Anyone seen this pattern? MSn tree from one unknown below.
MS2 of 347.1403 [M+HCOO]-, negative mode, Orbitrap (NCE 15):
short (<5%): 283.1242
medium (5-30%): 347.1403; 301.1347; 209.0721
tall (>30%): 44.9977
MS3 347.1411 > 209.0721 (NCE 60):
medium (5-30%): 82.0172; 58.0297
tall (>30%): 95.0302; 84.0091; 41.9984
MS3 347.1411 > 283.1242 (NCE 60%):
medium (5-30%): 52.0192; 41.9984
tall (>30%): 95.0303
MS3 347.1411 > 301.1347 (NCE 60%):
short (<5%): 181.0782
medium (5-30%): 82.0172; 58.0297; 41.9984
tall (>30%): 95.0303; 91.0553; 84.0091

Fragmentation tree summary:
C18H20FN2O4- -(CH4O3)-> C17H16FN2O-
C18H20FN2O4- -(CH2O2)-> C17H18FN2O2-
formula	C17H19FN2O2
smiles	O=C(NCc1ccc(F)cc1)NCC(O)Cc1ccccc1
